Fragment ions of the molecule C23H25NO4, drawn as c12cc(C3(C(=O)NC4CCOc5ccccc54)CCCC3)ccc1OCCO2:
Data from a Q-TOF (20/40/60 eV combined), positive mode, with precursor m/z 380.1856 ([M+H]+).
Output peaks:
79.0548 (5.5)[C6H7+]  103.0548 (5.1)[C8H7+]  105.0706 (51.4)[C8H9+]  133.0656 (100.0)[C9H9O+]  149.0605 (25.7)[C9H9O2+]  203.1075 (59.0)[C13H15O2+]  248.1291 (54.1)[C14H18NO3+]  380.1862 (8.8)[C23H26NO4+]
CCS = 191.8
